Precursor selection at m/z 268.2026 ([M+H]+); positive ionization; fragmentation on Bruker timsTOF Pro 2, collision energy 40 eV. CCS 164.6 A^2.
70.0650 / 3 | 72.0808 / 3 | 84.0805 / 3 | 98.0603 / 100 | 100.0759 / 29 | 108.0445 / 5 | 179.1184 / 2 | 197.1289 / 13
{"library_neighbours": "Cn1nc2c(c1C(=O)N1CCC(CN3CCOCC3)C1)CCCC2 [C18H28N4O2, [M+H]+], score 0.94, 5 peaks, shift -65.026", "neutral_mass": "267.1947", "formula": "C14H25N3O2", "precursor_ion": "C14H26N3O2+", "fragments": "197.1289 C10H17N2O2+; 108.0445 C6H6NO+; 100.0759 C5H10NO+; 98.0603 C5H8NO+; 72.0808 C4H10N+", "diagnostic_ions": "70.0650 = pyrrolinium (proline/pyrrolidine immonium)", "groups": "amide; lactam; tertiary amine; pyrrolidine", "smiles": "CC(CNC(=O)C1CCC(=O)N1C)CN1CCCC1"}
